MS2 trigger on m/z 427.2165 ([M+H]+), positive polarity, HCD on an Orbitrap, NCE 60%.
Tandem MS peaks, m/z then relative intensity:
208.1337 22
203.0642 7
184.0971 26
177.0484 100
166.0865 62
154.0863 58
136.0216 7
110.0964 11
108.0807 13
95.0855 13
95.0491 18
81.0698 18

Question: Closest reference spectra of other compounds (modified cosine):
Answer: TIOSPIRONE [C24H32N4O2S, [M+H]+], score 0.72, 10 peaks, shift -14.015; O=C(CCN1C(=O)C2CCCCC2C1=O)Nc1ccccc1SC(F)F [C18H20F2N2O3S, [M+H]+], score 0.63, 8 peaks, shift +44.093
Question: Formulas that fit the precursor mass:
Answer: C23H30N4O2S (+0.6 ppm), C18H25F3N8O (-2.6 ppm), C20H29ClF2N6 (-4.2 ppm); 56 CHNOPSFCl formulas within 5 ppm
Question: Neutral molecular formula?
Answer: C23H30N4O2S
Question: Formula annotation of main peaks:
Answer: 208.1337 C12H18NO2+, 177.0484 C9H9N2S+, 166.0865 C9H12NO2+, 154.0863 C8H12NO2+, 108.0807 C7H10N+, 95.0855 C7H11+, 95.0491 C6H7O+, 81.0698 C6H9+
